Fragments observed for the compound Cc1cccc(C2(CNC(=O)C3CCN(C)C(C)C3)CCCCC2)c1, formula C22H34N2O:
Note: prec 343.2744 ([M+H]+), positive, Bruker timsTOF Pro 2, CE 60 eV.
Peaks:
- 77.039 Th, 8 C6H5+
- 79.055 Th, 11 C6H7+
- 81.071 Th, 3 C6H9+
- 83.086 Th, 12 C6H11+
- 91.055 Th, 2 C7H7+
- 98.060 Th, 5 C5H8NO+
- 103.054 Th, 8 C8H7+
- 105.070 Th, 100 C8H9+
- 112.113 Th, 18 C7H14N+
- 119.086 Th, 2 C9H11+
- 140.108 Th, 45 C8H14NO+
- 145.101 Th, 2 C11H13+
Collision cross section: 187.1
